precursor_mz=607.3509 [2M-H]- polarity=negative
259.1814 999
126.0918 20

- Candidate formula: C17H24N2O3
- Major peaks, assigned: 259.1814 C16H23N2O-
- Give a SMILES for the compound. CNC(=O)CC1CCN(C(C(=O)O)c2ccccc2C)CC1
- MS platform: Bruker timsTOF Pro 2
- CE: 60 eV
- CCS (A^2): 254.9
